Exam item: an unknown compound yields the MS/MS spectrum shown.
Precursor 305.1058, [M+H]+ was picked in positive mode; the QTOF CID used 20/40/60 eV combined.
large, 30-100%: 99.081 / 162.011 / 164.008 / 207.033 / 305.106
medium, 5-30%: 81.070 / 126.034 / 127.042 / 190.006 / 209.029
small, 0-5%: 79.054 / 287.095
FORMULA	C16H17ClN2O2
RDBE	9
GROUPS	amide; benzene ring; pyridine; aryl chloride
SMILES	CC1(CNC(=O)c2ccc3ccc(Cl)cc3n2)CCCO1
